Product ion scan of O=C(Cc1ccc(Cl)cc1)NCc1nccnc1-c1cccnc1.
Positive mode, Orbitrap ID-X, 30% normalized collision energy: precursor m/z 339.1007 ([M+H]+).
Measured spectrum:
**LARGE** 170.071, 187.098, 339.100
**MEDIUM** 125.015
**SMALL** 201.102
